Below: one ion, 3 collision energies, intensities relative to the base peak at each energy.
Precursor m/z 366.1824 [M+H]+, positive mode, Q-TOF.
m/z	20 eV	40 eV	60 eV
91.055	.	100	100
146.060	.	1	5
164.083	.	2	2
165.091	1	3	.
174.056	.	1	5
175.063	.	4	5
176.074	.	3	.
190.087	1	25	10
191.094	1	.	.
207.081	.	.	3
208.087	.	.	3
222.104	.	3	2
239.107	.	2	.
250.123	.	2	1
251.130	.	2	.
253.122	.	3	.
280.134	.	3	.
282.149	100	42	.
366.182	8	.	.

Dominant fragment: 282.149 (C18H20NO2+) at low energy, 91.055 (C7H7+) at high energy.
Q: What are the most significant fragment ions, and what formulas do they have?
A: 282.149 C18H20NO2+, 190.087 C11H12NO2+, 91.055 C7H7+
Q: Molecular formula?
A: C21H23N3O3
Q: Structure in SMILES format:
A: COc1cc2c(cc1OC)C(c1ccccc1)N(Cc1nnc(C)o1)CC2
